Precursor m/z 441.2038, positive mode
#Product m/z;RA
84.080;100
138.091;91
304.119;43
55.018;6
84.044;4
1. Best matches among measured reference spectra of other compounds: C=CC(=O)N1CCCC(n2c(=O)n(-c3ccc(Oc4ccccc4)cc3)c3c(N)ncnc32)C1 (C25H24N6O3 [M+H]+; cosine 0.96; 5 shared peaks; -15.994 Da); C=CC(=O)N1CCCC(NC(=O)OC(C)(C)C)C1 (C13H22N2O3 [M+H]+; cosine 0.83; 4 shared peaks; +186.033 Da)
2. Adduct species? [M+H]+
3. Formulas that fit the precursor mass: C25H24N6O2 (+1.0 ppm), C23H37O2PS2 (-1.7 ppm), C17H33F5N2OS2 (+2.4 ppm), C21H38ClFO2S2 (-4.7 ppm); 83 CHNOPSFCl formulas within 5 ppm
4. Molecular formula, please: C25H24N6O2
5. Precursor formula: C25H25N6O2+
6. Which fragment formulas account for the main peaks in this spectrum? 304.119 C17H14N5O+; 138.091 C8H12NO+; 84.080 C5H10N+
7. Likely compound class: Diphenylethers
8. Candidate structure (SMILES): C=CC(=O)N1CCCC(n2nc(-c3ccc(Oc4ccccc4)cc3)c3c(N)ncnc32)C1
9. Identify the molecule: Ibrutinib
10. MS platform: Orbitrap ID-X
11. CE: NCE 45
